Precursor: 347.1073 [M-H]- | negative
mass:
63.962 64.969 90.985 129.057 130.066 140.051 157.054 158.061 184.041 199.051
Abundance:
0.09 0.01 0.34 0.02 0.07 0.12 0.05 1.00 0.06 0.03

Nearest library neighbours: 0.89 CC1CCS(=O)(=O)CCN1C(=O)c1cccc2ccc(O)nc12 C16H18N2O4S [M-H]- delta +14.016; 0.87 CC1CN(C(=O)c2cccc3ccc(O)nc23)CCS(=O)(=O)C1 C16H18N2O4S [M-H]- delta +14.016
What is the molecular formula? C17H20N2O4S
Fragmentation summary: 199.051 C11H7N2O2-, 184.041 C11H6NO2-, 158.061 C10H8NO-, 140.051 C10H6N-, 130.066 C9H8N-, 90.985 C2H3O2S-, 63.962 O2S-
In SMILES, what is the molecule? c1(C(=O)N2CCC(C)S(=O)(=O)CC2)c(O)nc2ccccc2c1C
Instrument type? Bruker timsTOF Pro 2
Collision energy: 60 eV
Collision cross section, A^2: 190.7
